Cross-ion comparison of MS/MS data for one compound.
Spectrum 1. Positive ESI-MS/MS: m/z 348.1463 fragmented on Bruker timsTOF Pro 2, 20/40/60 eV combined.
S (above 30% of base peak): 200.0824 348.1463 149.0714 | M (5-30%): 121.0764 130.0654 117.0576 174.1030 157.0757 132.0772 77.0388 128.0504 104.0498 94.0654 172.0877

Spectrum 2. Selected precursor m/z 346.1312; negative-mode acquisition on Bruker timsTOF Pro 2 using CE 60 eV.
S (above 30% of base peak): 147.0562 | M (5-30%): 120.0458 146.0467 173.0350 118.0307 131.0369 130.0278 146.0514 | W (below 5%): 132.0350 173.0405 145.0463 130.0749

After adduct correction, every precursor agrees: 347.1390 from 348.1463 as [M+H]+; 347.1385 from 346.1312 as [M-H]-.
Composition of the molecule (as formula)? C19H17N5O2. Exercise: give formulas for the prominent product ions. from the [M+H]+ precursor, 200.0824 C11H10N3O+; 174.1030 C10H12N3+; 149.0714 C8H9N2O+; 121.0764 C7H9N2+; 117.0576 C8H7N+. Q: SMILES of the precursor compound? Cc1cn(-c2ccccc2)nc1NC(=O)Nc1ccc2c(c1)CC(=O)N2. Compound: 3-(4-methyl-1-phenyl-1H-pyrazol-3-yl)-1-(2-oxo-2,3-dihydro-1H-indol-5-yl)urea.
